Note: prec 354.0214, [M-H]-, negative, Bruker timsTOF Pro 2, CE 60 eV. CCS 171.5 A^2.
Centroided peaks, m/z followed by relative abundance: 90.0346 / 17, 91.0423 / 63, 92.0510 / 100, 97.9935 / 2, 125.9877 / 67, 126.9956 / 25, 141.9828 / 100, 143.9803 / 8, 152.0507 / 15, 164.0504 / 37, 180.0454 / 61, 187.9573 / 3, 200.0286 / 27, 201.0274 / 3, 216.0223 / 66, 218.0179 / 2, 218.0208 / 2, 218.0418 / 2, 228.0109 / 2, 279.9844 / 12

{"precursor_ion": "C15H13ClNO5S-", "fragments": "279.9844 C12H7ClNO3S-, 126.9956 C6H4ClO-, 92.0510 C6H6N-, 90.0346 C6H4N-", "neutral_losses": "C3H6O2 (C3H6O2 (methyl acetate or propionic acid)) to 279.9844", "formula": "C15H14ClNO5S", "smiles": "CCOc1ccc(Cl)cc1S(=O)(=O)Nc1ccccc1C(=O)O", "name": "2-(5-chloro-2-ethoxybenzenesulfonamido)benzoic acid"}
